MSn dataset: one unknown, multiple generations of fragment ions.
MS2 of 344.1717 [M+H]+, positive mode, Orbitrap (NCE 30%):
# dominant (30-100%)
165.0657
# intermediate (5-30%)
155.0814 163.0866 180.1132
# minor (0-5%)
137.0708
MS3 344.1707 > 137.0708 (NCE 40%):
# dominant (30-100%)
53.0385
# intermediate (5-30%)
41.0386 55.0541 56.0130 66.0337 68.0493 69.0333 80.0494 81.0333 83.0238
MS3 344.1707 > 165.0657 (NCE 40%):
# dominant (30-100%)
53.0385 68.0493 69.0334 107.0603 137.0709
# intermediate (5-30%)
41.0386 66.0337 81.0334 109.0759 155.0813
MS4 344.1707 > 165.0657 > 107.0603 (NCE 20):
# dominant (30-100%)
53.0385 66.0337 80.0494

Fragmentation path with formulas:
C17H22N5O3+ -(C10H13N3O2)-> C7H9N2O+
C17H22N5O3+ -(C9H13N3O)-> C8H9N2O2+ -(C2H2O2)-> C6H7N2+
FORMULA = C17H21N5O3
SMILES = c1(=O)ccc(C2CC2)nn1CCNC(=O)Cn1cnc(C)c(C)c1=O
